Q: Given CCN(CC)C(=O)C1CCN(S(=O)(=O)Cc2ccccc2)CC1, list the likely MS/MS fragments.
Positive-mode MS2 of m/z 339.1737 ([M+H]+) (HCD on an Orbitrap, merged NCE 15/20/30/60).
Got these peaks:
     peak_mz        Abund
     339.173           20
     275.212           16
     231.116            9
     213.105           61
     202.123            6
     183.149            5
     112.021           43
      91.054          100
      82.065            8
      74.096            3
